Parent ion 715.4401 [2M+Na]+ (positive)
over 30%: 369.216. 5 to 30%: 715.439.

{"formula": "C20H30N2O3", "precursor_ion": "C40H60N4NaO6+", "rdbe": "7", "instrument": "Bruker timsTOF Pro 2", "collision_energy": "20 eV", "ccs": "275.4"}
